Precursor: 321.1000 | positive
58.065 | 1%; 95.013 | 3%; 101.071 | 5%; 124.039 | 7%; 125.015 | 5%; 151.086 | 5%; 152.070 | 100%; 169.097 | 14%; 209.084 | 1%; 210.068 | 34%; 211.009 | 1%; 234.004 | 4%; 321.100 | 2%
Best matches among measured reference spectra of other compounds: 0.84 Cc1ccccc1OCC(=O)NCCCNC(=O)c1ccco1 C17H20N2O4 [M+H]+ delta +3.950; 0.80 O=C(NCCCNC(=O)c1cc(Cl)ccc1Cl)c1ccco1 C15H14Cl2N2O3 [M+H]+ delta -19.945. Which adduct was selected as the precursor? [M+H]+. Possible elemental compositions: C16H17ClN2O3 (-0.1 ppm), C8H19Cl2FN6O2 (-1.0 ppm), C15H9FN8 (-2.2 ppm), C11H20ClF3N2OS (-3.0 ppm), C13H18ClFN2O4 (-3.7 ppm); 33 CHNOPSFCl formulas within 5 ppm. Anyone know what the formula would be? C16H17ClN2O3. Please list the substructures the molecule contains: amide, benzene ring, furan, aryl chloride. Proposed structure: O=C(Cc1ccc(Cl)cc1)NCCCNC(=O)c1ccco1. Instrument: Orbitrap ID-X. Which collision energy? 30% (normalized).
